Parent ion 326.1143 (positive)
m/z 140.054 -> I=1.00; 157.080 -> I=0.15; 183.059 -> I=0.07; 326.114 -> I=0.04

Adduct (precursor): [M+H]+
Exact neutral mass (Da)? 325.1060
Formulas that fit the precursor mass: C15H17F2N3OS (+3.0 ppm), C15H20FN3S2 (-3.8 ppm), C13H19F3NO3P (+4.8 ppm), C10H17F6N3S (+7.0 ppm), C16H18F2NO2P (+8.3 ppm); 56 CHNOPSFCl formulas within 10 ppm
Elemental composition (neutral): C15H17F2N3OS
Fragmentation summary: 183.059 C8H11N2OS+
Tentative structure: CCc1nc(C(C)NC(=O)NCc2cc(F)cc(F)c2)cs1
MS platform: Bruker timsTOF Pro 2
CE: 20 eV
CCS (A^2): 173.0
